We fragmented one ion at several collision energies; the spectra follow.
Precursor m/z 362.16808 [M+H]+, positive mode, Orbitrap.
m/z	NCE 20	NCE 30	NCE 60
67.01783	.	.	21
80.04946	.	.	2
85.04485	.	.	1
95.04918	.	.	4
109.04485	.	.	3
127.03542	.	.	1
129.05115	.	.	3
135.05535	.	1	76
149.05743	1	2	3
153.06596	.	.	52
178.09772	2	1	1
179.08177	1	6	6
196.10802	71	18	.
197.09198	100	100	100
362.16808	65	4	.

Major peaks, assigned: 196.10802 C9H14N3O2+; 153.06596 C7H9N2O2+; 135.05535 C7H7N2O+; 67.01783 C4H3O+
Anyone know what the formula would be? C16H22F3N3O3
Suggested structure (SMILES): C1(NC(=O)c2n[nH]c3c2CC(C)OC3C)CCC(O)(C(F)(F)F)CC1
